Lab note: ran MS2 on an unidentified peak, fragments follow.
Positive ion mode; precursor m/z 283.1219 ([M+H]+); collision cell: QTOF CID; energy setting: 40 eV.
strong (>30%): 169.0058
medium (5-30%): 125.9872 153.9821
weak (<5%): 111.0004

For [M+H]+ the neutral molecule weighs 283.1219 - 1.0073 = 282.1146.
formula_candidates=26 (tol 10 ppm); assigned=C14H19ClN2O2; error=+4.0 ppm; rdbe=6
Annotated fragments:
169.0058 C8H6ClO2+, loss of C6H14N2
153.9821 C7H3ClO2+, loss of C7H17N2
125.9872 C6H3ClO+, loss of C8H17N2O
Product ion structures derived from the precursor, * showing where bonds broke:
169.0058 *C(=O)c1c(Cl)cccc1OC
153.9821 *Oc1cccc(Cl)c1C(*)=O
125.9872 *Oc1cccc(Cl)c1*
Verdict: 1-(2-chloro-6-methoxybenzoyl)-N-methylpiperidin-3-amine, formula C14H19ClN2O2, SMILES C(=O)(c1c(Cl)cccc1OC)N1CCCC(NC)C1.
